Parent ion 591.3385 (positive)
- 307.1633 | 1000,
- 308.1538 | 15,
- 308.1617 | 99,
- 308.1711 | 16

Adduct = [2M+Na]+
Formula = C14H24N2O4
Fragments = 307.1633 C14H24N2NaO4+
Instrument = Bruker timsTOF Pro 2
Collision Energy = 20/40/60 eV combined
Ccs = 240.8
